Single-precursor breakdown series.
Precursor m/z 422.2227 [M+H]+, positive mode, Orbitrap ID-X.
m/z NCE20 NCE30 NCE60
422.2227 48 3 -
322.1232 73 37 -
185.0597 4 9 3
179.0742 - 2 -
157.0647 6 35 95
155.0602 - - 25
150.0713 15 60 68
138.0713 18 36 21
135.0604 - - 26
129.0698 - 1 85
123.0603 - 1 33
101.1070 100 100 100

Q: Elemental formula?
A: C25H28FN3O2
Q: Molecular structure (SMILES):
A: CN1CCN(C(CNC(=O)COc2ccc3ccccc3c2)c2ccc(F)cc2)CC1
